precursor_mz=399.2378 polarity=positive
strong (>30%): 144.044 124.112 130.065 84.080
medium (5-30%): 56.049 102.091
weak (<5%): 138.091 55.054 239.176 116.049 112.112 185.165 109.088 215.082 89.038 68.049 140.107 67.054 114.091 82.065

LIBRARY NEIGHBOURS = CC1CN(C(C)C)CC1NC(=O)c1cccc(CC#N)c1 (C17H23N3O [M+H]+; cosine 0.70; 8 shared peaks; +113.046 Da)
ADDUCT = [M+H]+
CANDIDATE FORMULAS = C20H29F3N4O (+3.0 ppm), C22H30N4O3 (-3.2 ppm), C21H38Cl2F2 (-3.4 ppm), C22H35FO3S (+3.6 ppm), C18H34N6S2 (+4.7 ppm); 32 CHNOPSFCl formulas within 5 ppm
FORMULA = C22H30N4O3
FRAGMENTS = 239.176 C13H23N2O2+, 144.044 C9H6NO+, 138.091 C8H12NO+, 124.112 C8H14N+, 102.091 C5H12NO+, 84.080 C5H10N+, 56.049 C3H6N+, 55.054 C4H7+
DIAGNOSTIC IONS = 84.080 = tetrahydropyridinium (piperidine type)
SMILES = CC1(O)CCN(C2CCN(C(=O)CCNC(=O)c3cc4ccccc4[nH]3)CC2)C1
INSTRUMENT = Orbitrap ID-X
COLLISION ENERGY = NCE 60
